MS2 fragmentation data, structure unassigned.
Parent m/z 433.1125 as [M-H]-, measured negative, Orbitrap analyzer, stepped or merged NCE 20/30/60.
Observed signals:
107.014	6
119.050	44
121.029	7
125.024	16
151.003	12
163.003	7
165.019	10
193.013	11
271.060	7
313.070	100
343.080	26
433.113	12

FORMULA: C21H22O10
SMILES: O=C1CC(c2ccc(O)cc2)Oc2cc(O)c(C3OC(CO)C(O)C(O)C3O)c(O)c21
NAME: Naringenin-6-C-glucoside
